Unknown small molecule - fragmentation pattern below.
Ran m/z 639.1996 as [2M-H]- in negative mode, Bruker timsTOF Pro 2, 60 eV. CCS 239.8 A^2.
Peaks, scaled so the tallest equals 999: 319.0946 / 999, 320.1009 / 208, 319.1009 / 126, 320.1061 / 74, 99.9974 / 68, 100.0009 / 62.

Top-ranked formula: C15H17ClN4O2. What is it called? 4-chloro-N-{[6-(morpholin-4-yl)pyridin-3-yl]methyl}-1H-pyrrole-2-carboxamide. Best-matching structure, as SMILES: O=C(NCc1ccc(N2CCOCC2)nc1)c1cc(Cl)c[nH]1.
